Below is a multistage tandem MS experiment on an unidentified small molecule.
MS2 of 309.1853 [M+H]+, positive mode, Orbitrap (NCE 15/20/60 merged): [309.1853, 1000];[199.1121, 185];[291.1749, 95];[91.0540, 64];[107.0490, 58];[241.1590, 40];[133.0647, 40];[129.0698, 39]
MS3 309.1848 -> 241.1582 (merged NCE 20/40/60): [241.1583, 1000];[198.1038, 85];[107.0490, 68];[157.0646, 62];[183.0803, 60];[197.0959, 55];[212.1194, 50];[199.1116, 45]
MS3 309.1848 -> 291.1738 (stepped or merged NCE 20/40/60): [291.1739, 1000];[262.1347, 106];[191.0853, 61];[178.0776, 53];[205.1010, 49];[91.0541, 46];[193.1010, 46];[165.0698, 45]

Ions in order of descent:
C21H25O2+ -(C4H4O)-> C17H21O+
C21H25O2+ -(H2O)-> C21H23O+
{"formula": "C21H24O2", "class": "Lipids and lipid-like molecules > Steroids and steroid derivatives > Estrane steroids", "smiles": "C#CC1(O)CCC2C3CCC4=CC(=O)CCC4=C3C=CC21CC", "name": "Gestrinone"}
